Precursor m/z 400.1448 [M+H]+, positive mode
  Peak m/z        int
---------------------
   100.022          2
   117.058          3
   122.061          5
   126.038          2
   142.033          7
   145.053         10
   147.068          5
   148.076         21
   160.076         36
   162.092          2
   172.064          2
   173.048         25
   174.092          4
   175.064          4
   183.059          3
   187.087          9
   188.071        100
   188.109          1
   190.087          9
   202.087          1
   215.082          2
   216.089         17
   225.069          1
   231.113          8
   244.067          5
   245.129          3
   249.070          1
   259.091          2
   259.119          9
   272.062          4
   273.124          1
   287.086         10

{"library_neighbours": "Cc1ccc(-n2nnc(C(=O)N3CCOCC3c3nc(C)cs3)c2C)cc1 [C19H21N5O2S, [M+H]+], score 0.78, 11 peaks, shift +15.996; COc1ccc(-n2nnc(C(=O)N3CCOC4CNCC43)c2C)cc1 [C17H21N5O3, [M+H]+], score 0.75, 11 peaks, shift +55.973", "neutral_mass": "399.1365", "candidate_formulas": "C16H22FN5O4S (-0.3 ppm), C19H21N5O3S (+2.5 ppm), C18H20F3N3O4 (-7.7 ppm), C16H23Cl2N7O (+8.5 ppm), C13H25F4NO6S (+9.2 ppm); 131 CHNOPSFCl formulas within 10 ppm", "formula": "C19H21N5O3S", "fragments": "259.119 C13H15N4O2+; 244.067 C11H10N5S+; 142.033 C6H8NOS+", "rdbe": "12", "smiles": "COc1ccc(-n2nnc(C(=O)N3CCOCC3c3nc(C)cs3)c2C)cc1", "instrument": "Bruker timsTOF Pro 2", "collision_energy": "40 eV", "ccs": "196.8"}
